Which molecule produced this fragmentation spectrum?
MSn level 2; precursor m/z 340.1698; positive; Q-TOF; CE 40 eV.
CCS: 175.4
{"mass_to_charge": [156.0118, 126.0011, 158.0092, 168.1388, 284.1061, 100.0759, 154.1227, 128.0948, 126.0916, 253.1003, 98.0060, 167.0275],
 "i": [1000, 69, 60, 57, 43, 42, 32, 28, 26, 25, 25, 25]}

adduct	[M+H]+
fragments	168.1388 C10H18NO+, 156.0118 C6H6NO2S+, 126.0011 C5H4NOS+
diagnostic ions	100.0759 = methylene-morpholinium
formula	C16H25N3O3S
groups	amide; methoxy; tertiary amine; morpholine; pyrrolidine; thiazole
smiles	c1(COC)nc(C(=O)N2CC(CC)C(N3CCOCC3)C2)cs1
